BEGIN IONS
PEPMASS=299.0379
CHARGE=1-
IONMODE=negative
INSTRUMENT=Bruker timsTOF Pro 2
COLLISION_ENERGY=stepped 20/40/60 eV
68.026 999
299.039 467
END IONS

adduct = [M-H]-
formula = C11H13ClN4O2S
precursor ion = C11H12ClN4O2S-
fragments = 68.026 C2H2N3-
smiles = CC(Cn1cncn1)NS(=O)(=O)c1ccc(Cl)cc1
